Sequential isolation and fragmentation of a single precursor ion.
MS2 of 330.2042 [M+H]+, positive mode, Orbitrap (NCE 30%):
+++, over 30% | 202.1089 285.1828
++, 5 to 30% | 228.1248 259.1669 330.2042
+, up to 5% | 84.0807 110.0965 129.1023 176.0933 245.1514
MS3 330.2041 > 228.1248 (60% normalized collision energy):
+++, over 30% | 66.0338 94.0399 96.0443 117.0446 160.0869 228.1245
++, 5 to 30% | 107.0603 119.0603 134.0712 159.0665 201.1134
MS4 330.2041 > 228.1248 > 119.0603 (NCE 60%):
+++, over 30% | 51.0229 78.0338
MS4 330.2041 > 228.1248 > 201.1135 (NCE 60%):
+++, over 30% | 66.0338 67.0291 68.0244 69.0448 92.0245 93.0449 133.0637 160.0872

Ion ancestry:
C16H24N7O+ -(C4H10N2O)-> C12H14N5+ -(C5H7N3)-> C7H7N2+
C16H24N7O+ -(C4H10N2O)-> C12H14N5+ -(CHN)-> C11H13N4+
FORMULA	C16H23N7O
SMILES	Cc1cc(-n2cccn2)nc(N2CCN(C(C)(C)C(N)=O)CC2)n1
